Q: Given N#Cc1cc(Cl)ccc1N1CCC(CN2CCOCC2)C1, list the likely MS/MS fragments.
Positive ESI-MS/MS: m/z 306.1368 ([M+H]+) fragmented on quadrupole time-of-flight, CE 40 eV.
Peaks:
100.076|100.0
219.069|22.8
165.022|14.5
167.073|8.7
184.100|8.2
202.042|6.8
163.007|6.5
183.092|5.7
191.037|5.3
